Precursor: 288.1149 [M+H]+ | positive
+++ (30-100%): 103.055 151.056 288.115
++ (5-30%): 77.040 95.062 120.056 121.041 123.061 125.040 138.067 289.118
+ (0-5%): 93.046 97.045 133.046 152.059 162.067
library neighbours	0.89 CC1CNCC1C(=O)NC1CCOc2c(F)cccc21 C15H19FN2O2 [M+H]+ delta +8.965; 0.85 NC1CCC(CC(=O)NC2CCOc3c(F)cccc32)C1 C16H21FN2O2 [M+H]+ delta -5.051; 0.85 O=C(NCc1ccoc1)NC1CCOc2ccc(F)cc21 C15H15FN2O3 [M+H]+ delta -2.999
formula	C15H14FN3O2
groups	amide; benzene ring; aryl fluoride
smiles	Cc1ccc(C(=O)NC2COc3ccc(F)cc3C2)nn1
name	N-(6-fluoro-3,4-dihydro-2H-1-benzopyran-3-yl)-6-methylpyridazine-3-carboxamide
instrument	Bruker timsTOF Pro 2
collision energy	20/40/60 eV combined
ccs	173.3
